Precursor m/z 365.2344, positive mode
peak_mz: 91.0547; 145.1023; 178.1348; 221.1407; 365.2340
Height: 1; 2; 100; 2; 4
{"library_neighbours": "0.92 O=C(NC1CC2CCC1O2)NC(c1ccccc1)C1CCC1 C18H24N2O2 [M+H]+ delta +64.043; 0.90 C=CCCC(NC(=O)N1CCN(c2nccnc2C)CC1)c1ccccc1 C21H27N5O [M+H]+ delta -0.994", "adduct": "[M+H]+", "neutral_mass": "364.2263", "formula": "C22H28N4O", "fragments": "178.1348 C10H16N3+", "smiles": "O=C(NC(c1ccccc1)C1CCC1)N1CCN(Cc2ccccn2)CC1", "name": "N-[cyclobutyl(phenyl)methyl]-4-[(pyridin-2-yl)methyl]piperazine-1-carboxamide", "instrument": "Bruker timsTOF Pro 2", "collision_energy": "20 eV"}
